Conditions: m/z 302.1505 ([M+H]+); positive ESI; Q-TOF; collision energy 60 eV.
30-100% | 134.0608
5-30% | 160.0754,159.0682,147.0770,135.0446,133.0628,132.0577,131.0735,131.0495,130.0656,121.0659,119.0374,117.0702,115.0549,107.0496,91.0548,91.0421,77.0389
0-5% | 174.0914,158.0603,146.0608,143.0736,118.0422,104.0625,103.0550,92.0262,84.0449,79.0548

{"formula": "C16H19N3O3", "smiles": "COc1ccc(-c2nc(CCNC(=O)N3CCC3)co2)cc1"}
